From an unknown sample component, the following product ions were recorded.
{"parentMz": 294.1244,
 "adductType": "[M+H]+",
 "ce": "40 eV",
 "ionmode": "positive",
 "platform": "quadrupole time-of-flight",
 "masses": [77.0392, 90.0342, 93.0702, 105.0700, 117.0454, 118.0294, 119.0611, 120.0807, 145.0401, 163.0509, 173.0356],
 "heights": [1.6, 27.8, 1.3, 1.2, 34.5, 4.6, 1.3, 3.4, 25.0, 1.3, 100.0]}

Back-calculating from [M+H]+, 294.1244 - 1.0073 yields a neutral mass of 293.1171 Da.
Formula: C17H15N3O2, +2.4 ppm, RDBE 12 (one of 28 candidates at 10 ppm).
Candidate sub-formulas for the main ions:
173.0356 C9H5N2O2+, loss of C8H11N
145.0401 C8H5N2O+, loss of C9H11NO
120.0807 C8H10N+, loss of C9H6N2O2
118.0294 C7H4NO+, loss of C10H12N2O
117.0454 C7H5N2+, loss of C10H11NO2
90.0342 C6H4N+, loss of C11H12N2O2
Explained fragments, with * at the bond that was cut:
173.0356 *C(=O)c1cccc(-c2ncon2)c1
145.0401 *c1cccc(-c2ncon2)c1
120.0807 *Nc1ccc(CC)cc1
90.0342 *Nc1ccc(*)cc1
The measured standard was N-(4-ethylphenyl)-3-(1,2,4-oxadiazol-3-yl)benzamide (C17H15N3O2), SMILES CCc1ccc(NC(=O)c2cccc(-c3ncon3)c2)cc1.
Some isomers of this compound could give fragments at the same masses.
